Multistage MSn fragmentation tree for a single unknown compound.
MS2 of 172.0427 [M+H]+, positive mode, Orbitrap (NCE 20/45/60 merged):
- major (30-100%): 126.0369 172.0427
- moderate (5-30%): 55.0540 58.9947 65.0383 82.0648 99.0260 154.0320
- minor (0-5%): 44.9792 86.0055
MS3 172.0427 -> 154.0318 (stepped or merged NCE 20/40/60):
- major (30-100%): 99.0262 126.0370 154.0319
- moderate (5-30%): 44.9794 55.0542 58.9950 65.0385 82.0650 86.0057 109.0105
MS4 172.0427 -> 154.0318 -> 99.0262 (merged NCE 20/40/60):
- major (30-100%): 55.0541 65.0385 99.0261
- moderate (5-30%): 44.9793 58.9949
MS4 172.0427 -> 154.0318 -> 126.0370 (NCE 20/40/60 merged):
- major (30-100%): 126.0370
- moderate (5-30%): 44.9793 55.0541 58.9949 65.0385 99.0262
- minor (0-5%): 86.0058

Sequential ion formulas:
C7H10NO2S+ -(H2O)-> C7H8NOS+ -(C2HNO)-> C5H7S+
C7H10NO2S+ -(H2O)-> C7H8NOS+ -(CO)-> C6H8NS+
- Formula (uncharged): C7H9NO2S
- Which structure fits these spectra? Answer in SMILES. CC(C)c1scnc1C(=O)O
